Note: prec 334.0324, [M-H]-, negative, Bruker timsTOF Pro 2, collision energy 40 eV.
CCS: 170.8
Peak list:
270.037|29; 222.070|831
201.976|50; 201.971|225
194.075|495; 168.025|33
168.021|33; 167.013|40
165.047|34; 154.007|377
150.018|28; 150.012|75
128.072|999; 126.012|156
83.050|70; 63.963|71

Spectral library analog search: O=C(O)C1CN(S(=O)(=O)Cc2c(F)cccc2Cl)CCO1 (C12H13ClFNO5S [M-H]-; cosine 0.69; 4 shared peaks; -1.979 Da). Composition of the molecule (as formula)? C13H15ClFNO4S. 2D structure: c1(Cl)cccc(F)c1CS(=O)(=O)N1CCCC(C(=O)O)C1. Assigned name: (3R)-1-[(2-chloro-6-fluorophenyl)methanesulfonyl]piperidine-3-carboxylic acid.
